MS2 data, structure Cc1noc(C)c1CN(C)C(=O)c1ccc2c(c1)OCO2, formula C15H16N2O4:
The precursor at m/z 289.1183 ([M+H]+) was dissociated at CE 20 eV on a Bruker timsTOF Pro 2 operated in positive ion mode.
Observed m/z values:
149.024 100
180.066 26
110.061 20
289.119 10
162.055 4
135.045 3
